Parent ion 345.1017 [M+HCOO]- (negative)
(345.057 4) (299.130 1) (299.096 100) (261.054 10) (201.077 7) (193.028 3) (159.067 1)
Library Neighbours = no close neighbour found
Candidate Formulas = C9H19Cl2FN6 (+0.9 ppm), C7H15ClF2N8O (+3.2 ppm), C15H16N4OS (-3.3 ppm), C8H21N4O4PS (+4.6 ppm); 21 CHNOPSFCl formulas within 5 ppm
Formula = C15H16N4OS
Fragments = 299.096 C15H15N4OS-; 201.077 C10H9N4O-
Smiles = CC(O)(CNc1ncnc2cnccc12)Cc1ccsc1
Instrument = Orbitrap ID-X
Collision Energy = 20% (normalized)
